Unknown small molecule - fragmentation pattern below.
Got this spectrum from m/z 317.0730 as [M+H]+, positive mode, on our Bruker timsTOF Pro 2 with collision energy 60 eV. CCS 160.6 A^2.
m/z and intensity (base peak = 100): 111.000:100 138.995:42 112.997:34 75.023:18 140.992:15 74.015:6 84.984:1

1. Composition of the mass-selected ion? C13H18ClN2O3S+
2. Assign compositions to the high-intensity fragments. 138.995 C7H4ClO+, 111.000 C6H4Cl+, 75.023 C6H3+, 74.015 C6H2+
3. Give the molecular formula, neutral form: C13H17ClN2O3S
4. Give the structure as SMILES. CS(=O)(=O)N1CCCN(C(=O)c2ccccc2Cl)CC1
